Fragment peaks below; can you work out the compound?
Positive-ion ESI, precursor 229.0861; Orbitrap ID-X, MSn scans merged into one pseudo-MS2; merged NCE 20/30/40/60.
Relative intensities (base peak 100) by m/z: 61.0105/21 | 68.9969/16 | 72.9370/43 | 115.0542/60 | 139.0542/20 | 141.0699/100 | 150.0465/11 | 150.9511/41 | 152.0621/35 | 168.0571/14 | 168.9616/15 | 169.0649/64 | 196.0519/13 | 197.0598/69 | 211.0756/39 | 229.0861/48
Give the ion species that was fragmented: [M+H-H2O]+
Precursor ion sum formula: C14H13O3+
Formula: C14H14O4
Rings/DBs: 8
Structural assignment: COC1=CC(=O)OC(C=Cc2ccccc2)C1O
